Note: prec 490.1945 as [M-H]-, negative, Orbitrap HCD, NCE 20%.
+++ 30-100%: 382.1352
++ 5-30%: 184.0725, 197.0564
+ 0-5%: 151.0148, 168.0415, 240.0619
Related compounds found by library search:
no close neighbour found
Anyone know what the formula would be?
C22H29N5O8
Annotated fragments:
382.1352 C15H20N5O7-, 197.0564 C8H9N2O4-, 184.0725 C7H10N3O3-, 151.0148 C6H3N2O3-
Please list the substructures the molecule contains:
ester; amide; carbamate; benzene ring
Please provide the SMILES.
CCOC(=O)C=CC(=O)N(CC(N)=O)NC(=O)C(C)NC(=O)C(C)NC(=O)OCc1ccccc1
